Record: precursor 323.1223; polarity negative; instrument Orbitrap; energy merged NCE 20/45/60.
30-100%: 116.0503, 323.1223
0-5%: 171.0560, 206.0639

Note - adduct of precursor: [M-H]-
Give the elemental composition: C19H20N2OS
Any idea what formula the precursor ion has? C19H19N2OS-
Single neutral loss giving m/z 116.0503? C11H13NOS
Propose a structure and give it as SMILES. C1CCCC1(CNC(=O)c1cc2ccccc2[nH]1)c1ccsc1
